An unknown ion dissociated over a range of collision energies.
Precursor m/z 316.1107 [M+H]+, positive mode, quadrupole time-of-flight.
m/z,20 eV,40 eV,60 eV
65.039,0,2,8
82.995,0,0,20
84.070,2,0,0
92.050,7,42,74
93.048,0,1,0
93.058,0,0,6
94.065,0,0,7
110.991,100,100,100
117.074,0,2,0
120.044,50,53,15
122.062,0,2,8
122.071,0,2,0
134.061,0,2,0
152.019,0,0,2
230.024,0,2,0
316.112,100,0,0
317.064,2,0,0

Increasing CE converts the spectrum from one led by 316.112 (C16H18N3O2S+) to one led by 110.991 (C5H3OS+).
Q: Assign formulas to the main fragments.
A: 120.044 C7H6NO+; 110.991 C5H3OS+; 92.050 C6H6N+; 82.995 C4H3S+
Q: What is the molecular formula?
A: C16H17N3O2S
Q: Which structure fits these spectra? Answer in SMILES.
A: Cc1ccc(C(=O)N2CCN(C(=O)c3ccsc3)CC2)cn1
